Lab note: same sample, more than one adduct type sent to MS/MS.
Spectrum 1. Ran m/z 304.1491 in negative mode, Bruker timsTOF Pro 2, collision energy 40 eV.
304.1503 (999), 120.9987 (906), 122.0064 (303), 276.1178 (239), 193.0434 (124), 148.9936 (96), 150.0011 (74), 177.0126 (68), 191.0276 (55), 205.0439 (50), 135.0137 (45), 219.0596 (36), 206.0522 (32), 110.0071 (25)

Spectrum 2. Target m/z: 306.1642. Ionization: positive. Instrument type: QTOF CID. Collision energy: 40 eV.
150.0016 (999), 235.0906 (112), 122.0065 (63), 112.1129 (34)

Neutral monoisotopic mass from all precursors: 305.1564 from 304.1491 as [M-H]-; 305.1569 from 306.1642 as [M+H]+.
{"formula": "C16H23N3OS", "fragments": "from the [M+H]+ precursor, 235.0906 C12H15N2OS+, 150.0016 C7H4NOS+, 122.0065 C6H4NS+, 112.1129 C7H14N+", "smiles": "CCN(CCCN1CCCC1)C(=O)c1cc2[nH]ccc2s1"}
